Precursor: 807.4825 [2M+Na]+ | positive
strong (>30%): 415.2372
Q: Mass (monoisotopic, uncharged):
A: 392.2464
Q: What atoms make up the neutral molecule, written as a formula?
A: C25H32N2O2
Q: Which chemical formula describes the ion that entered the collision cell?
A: C50H64N4NaO4+
Q: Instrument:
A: Bruker timsTOF Pro 2
Q: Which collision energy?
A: 20/40/60 eV combined
Q: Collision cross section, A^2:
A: 285.1
